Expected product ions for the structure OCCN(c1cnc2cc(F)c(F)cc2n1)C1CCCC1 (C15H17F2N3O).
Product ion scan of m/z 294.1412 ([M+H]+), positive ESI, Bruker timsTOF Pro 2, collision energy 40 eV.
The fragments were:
low (below 5%): [155.0422, 69.0697 [C5H9+], 167.0410 [C8H5F2N2+], 168.0490, 195.0610, 154.0464, 191.0422 [C10H5F2N2+]]
mid (5-30%): [182.0544 [C8H6F2N3+], 226.0789 [C10H10F2N3O+]]
high (above 30% of base peak): [208.0685 [C10H8F2N3+], 181.0577, 165.0264 [C8H3F2N2+]]
